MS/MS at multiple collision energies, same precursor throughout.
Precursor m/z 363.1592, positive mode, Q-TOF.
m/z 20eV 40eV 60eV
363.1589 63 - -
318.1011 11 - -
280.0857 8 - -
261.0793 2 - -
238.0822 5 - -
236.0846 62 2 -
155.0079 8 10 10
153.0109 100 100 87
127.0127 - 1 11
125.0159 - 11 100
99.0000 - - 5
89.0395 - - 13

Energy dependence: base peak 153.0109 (C8H6ClO+) at low CE -> 125.0159 (C7H6Cl+) at high CE.
Adduct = [M+H]+
Fragments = 318.1011 C16H17ClN3O2+; 236.0846 C13H15ClNO+; 153.0109 C8H6ClO+; 125.0159 C7H6Cl+; 89.0395 C7H5+
Formula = C18H23ClN4O2
Smiles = Cc1ccc(C(=O)N2CCCCC2c2nnc(CN(C)C)o2)cc1Cl
